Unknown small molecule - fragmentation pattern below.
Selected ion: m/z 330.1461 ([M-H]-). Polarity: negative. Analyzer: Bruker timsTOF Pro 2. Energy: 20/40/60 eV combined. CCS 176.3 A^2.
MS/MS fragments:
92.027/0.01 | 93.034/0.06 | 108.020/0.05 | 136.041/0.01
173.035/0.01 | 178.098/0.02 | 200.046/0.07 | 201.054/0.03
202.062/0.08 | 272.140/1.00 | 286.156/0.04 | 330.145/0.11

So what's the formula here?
C17H21N3O4
Compound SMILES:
CC(C)CCn1ccc(NC(=O)c2cccc(OCC(=O)O)c2)n1
What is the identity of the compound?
2-(3-{[1-(3-methylbutyl)-1H-pyrazol-3-yl]carbamoyl}phenoxy)acetic acid
